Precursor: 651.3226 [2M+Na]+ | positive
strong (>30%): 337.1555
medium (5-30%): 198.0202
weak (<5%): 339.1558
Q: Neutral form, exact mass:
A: 314.1664
Q: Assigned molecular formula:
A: C15H26N2O3S
Q: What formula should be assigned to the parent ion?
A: C30H52N4NaO6S2+
Q: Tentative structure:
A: CC1CN(C(=O)NCC2CCCS2(=O)=O)C2CCCCC12
Q: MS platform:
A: Bruker timsTOF Pro 2
Q: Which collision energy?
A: 60 eV
Q: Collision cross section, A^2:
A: 251.7
